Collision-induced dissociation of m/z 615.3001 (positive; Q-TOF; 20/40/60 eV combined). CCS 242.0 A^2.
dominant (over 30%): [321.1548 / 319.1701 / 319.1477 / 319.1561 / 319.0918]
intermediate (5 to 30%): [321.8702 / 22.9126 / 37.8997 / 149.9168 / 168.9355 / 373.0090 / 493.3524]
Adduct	[2M+Na]+
Formula	C15H24N2O2S
Groups	alcohol; urea; thiophene
Smiles	CC(CNC(=O)NC1CCC(O)CC1)Cc1cccs1
